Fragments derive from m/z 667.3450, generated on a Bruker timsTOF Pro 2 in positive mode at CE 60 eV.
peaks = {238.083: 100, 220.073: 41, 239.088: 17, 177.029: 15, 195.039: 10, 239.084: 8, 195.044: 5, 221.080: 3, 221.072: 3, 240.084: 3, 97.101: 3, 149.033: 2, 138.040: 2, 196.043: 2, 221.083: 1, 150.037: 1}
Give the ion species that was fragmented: [2M+H]+
Candidate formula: C17H23N3O4
Annotated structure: CC1CCCCC1OCCNC(=O)Cn1c(=O)oc2cccnc21
